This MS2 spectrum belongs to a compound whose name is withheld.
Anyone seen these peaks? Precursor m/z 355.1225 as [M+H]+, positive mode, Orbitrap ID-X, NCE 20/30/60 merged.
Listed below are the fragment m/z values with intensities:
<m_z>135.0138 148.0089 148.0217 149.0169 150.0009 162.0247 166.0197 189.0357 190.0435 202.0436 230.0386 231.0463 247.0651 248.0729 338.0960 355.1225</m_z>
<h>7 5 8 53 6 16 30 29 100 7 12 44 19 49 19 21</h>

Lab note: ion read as [M+H]+, so M = 355.1225 - 1.0073 = 354.1152 Da.
For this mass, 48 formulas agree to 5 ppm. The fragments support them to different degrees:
C12H17F3N4O5 +0.3 ppm, 91%
C18H18N4O2S +0.5 ppm, 100%
C15H19FN4O3S -2.7 ppm, 95%
C13H19ClN8S +2.9 ppm, 86%
Fragment-based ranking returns C18H18N4O2S; error = +0.5 ppm, RDBE = 12.
Which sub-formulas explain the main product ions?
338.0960 C18H16N3O2S+, loss of ammonia (H3N)
247.0651 C11H11N4OS+, loss of C7H8O
230.0386 C11H8N3OS+, loss of C7H11NO
202.0436 C10H8N3S+, loss of C8H11NO2
190.0435 C9H8N3S+, loss of C9H11NO2
Cleavage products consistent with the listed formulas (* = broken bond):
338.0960 *C(=O)CSc1nnc(COc2ccccc2C)n1-c1ccccc1
247.0651 *Cc1nnc(SCC(N)=O)n1-c1ccccc1
230.0386 *Cc1nnc(SCC(*)=O)n1-c1ccccc1
202.0436 *CSc1nnc(C*)n1-c1ccccc1
Annotated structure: A2ti-2 (C18H18N4O2S), Cc1ccccc1OCc1nnc(SCC(N)=O)n1-c1ccccc1
